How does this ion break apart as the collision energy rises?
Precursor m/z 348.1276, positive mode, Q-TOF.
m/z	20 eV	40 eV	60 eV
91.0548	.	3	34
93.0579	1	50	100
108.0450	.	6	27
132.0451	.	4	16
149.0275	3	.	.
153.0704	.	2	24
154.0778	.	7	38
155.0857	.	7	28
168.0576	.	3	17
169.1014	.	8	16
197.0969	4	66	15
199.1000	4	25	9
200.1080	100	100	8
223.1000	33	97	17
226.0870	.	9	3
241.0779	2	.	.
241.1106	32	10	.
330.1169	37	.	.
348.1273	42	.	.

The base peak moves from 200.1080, C13H14NO+, at the lowest energy to 93.0579, C6H7N+, at the highest.
Which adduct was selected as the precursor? [M+H]+. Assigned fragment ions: 330.1169 C18H20NO3S+, 241.1106 C15H15NO2+, 200.1080 C13H14NO+, 168.0576 C12H8O+, 155.0857 C12H11+, 154.0778 C12H10+, 153.0704 C12H9+, 132.0451 C8H6NO+. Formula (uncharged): C18H21NO4S. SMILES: CCCS(=O)(=O)CC(=O)Nc1ccc(Oc2cccc(C)c2)cc1.
